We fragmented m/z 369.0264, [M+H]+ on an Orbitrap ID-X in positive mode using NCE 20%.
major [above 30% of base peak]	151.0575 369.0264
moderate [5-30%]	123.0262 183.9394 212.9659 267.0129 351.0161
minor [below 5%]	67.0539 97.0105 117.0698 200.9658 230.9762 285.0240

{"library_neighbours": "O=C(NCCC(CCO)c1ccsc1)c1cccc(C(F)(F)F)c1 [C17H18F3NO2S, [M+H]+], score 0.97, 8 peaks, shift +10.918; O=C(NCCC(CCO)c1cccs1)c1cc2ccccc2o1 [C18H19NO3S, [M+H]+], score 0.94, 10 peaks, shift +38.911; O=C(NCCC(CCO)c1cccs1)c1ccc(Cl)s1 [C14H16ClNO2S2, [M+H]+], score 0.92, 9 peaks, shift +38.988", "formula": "C15H17BrN2O2S", "smiles": "O=C(NCCC(CCO)c1cccs1)c1cncc(Br)c1"}
